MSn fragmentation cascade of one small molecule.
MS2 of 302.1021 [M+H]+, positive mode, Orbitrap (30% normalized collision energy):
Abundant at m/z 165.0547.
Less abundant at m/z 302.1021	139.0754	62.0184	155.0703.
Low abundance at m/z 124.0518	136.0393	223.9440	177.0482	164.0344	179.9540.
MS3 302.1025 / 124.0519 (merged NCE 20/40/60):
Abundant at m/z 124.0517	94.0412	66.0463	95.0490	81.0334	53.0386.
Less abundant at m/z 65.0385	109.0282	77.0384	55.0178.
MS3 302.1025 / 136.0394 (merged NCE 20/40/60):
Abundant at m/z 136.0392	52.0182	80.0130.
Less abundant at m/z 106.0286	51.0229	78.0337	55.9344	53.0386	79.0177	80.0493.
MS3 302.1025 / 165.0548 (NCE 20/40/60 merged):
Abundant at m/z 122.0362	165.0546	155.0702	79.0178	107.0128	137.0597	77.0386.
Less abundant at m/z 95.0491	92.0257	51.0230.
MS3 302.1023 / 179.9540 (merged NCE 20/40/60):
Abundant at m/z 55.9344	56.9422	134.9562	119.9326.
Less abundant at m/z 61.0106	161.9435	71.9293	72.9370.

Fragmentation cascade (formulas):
C16H16NO5+, minus C9H8NO3 gives C7H8O2+
C16H16NO5+, minus C9H10O3 gives C7H6NO2+
C16H16NO5+, minus C7H7NO2 gives C9H9O3+
{"formula": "C16H15NO5", "smiles": "COc1cc(OC)cc(C(=O)Nc2ccc3c(c2)OCO3)c1"}
